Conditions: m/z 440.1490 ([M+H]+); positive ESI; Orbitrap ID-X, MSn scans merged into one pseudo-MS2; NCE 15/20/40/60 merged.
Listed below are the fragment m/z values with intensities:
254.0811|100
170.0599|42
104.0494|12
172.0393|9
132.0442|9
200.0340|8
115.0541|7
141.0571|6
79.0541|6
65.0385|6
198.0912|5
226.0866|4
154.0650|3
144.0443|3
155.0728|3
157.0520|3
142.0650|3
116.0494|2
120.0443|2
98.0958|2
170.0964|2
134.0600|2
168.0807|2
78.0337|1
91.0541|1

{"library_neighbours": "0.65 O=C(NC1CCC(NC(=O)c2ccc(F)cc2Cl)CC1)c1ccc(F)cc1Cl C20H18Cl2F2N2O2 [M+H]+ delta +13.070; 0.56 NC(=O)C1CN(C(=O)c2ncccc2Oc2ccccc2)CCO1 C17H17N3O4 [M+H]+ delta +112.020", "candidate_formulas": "C27H21NO5 (-0.6 ppm), C17H30NO8PS (-2.8 ppm), C16H23F2N3O9 (+3.4 ppm), C15H24F2N5O6P (-3.4 ppm), C13H27F2N3O9S (-4.3 ppm); 111 CHNOPSFCl formulas within 5 ppm", "formula": "C27H21NO5", "precursor_ion": "C27H22NO5+", "smiles": "O=C(OCC(=O)c1cccc2ccccc12)c1cccc(N2C(=O)C3CC=CCC3C2=O)c1"}
